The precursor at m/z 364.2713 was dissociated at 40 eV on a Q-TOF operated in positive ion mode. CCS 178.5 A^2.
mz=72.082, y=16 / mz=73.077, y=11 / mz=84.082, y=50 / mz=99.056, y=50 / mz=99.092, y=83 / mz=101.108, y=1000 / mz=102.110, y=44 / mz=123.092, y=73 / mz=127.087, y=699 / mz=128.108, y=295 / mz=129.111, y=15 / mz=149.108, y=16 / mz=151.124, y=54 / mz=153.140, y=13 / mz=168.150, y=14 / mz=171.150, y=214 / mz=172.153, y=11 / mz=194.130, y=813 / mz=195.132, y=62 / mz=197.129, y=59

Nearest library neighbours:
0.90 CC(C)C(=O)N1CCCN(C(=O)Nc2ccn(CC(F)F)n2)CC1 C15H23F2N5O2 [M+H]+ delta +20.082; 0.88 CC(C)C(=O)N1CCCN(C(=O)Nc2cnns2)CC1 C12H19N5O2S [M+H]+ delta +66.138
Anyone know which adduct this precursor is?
[M+H]+
State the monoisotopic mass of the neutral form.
363.2634
Molecular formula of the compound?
C19H33N5O2
Sum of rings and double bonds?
6
Key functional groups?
amide, urea, pyrazole
Suggested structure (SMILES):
Cc1nn(C)c(C)c1CCCNC(=O)N1CCCN(C(=O)C(C)C)CC1
What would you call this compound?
4-(2-methylpropanoyl)-N-[3-(1,3,5-trimethyl-1H-pyrazol-4-yl)propyl]-1,4-diazepane-1-carboxamide
